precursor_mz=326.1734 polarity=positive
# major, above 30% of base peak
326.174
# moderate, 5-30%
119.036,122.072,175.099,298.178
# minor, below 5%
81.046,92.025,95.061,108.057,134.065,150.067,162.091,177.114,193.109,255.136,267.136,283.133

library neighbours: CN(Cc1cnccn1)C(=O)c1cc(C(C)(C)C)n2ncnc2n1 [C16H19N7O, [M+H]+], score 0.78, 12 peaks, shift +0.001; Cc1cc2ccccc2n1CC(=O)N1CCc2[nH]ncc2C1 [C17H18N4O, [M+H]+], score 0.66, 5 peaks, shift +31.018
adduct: [M+H]+
candidate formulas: C13H28FN3OS2 (+1.0 ppm), C16H19N7O (+3.1 ppm), C12H27N3O5S (-3.1 ppm), C12H25ClFN5O2 (-6.0 ppm), C14H29Cl2N3O (-8.1 ppm); 32 CHNOPSFCl formulas within 10 ppm
formula: C16H19N7O
fragments: 298.178 C15H20N7+; 175.099 C9H11N4+; 122.072 C6H8N3+; 119.036 C5H3N4+; 108.057 C5H6N3+
neutral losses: CO (carbon monoxide) to 298.178
groups: amide; pyrimidine
smiles: CN(Cc1ncccn1)C(=O)c1cc(C(C)(C)C)n2ncnc2n1
instrument: Bruker timsTOF Pro 2
collision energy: 20/40/60 eV combined
ccs: 178.3
